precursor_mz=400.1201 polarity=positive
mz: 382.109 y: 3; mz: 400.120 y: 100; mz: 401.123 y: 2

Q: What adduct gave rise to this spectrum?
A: [M+H]+
Q: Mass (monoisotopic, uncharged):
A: 399.1132
Q: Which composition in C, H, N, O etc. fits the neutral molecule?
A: C22H14FN5O2
Q: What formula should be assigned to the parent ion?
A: C22H15FN5O2+
Q: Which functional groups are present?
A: carboxylic acid; benzene ring; pyridine; imidazole; aryl fluoride
Q: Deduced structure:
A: O=C(O)c1ccc(-c2cnc3ncc(Cc4ccc5ncccc5c4)n3n2)cc1F
Q: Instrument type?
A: Orbitrap ID-X
Q: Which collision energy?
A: NCE 20%
